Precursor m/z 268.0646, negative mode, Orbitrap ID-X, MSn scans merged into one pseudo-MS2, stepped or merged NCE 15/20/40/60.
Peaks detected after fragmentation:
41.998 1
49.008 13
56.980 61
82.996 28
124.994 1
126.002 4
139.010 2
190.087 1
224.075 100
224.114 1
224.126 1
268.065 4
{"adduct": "[M-H]-", "fragments": "224.075 C11H14NO2S-, 126.002 C5H4NOS-, 82.996 C4H3S-", "formula": "C12H15NO4S", "rdbe": "6", "smiles": "O=C(O)c1ccc(C(=O)NCC2CCCOC2)s1"}
